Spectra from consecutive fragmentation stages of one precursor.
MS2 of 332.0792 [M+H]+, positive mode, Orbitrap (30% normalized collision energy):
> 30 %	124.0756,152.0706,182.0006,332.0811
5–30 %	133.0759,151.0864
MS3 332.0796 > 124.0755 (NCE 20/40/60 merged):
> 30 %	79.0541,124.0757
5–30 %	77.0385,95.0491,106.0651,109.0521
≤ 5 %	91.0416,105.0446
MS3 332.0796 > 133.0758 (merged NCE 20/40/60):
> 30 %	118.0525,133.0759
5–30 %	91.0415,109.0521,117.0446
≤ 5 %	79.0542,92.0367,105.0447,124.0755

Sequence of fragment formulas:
C16H15ClN3O3+ -(C8H6ClNO3)-> C8H9N2+
1. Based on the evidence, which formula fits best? C16H14ClN3O3
2. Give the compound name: N'-[(6-chloro-1,3-benzodioxol-5-yl)methylene]-5-ethyl-2-pyridinecarbohydrazide
3. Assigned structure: c12cc(Cl)c(C=NNC(=O)c3ccc(CC)cn3)cc1OCO2
